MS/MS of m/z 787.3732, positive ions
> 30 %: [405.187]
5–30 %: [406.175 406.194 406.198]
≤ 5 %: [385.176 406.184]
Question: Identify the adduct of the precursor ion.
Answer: [2M+Na]+
Question: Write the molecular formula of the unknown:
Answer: C17H24F2N6O2
Question: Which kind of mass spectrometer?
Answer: Bruker timsTOF Pro 2
Question: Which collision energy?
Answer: 60 eV
Question: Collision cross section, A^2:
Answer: 267.1
